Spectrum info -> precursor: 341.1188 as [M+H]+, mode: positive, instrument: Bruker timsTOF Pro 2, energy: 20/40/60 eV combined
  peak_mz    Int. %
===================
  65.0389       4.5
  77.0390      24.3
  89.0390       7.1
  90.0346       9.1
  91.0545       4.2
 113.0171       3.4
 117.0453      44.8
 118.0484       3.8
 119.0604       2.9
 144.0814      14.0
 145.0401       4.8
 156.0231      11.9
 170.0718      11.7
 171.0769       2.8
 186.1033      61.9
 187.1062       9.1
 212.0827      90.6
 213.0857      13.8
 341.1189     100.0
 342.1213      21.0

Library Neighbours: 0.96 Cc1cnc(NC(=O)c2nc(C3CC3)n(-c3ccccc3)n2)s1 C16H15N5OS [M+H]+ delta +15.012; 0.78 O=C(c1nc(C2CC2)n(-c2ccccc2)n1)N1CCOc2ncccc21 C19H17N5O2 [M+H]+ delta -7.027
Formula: C16H16N6OS
Fragments: 212.0827 C12H10N3O+, 186.1033 C11H12N3+, 77.0390 C6H5+
Smiles: CCc1nnc(NC(=O)c2nc(C3CC3)n(-c3ccccc3)n2)s1
